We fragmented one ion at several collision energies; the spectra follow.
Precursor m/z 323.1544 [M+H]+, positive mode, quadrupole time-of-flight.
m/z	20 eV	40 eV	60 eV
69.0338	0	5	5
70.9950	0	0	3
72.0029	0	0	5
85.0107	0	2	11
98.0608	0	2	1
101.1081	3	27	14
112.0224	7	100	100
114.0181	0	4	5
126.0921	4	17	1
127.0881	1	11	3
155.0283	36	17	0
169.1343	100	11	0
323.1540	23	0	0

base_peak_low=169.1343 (C9H17N2O+); base_peak_high=112.0224 (C5H6NS+)
Major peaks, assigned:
169.1343 C9H17N2O+; 155.0283 C6H7N2OS+; 127.0881 C6H11N2O+; 126.0921 C7H12NO+; 112.0224 C5H6NS+; 101.1081 C5H13N2+
Empirical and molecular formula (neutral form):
C15H22N4O2S
Connectivity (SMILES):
Cc1cnc(CNC(=O)N2CCCN(C(=O)C3CC3)CC2)s1
